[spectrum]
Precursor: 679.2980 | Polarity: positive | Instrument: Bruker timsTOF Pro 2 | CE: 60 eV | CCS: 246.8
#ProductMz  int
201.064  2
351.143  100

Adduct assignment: [2M+Na]+. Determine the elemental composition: C17H20N4O3. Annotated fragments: 351.143 C17H20N4NaO3+. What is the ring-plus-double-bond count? 10. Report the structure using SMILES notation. CC1OC(C)Cc2c(C(=O)N3CCOc4cccnc4C3)n[nH]c21.
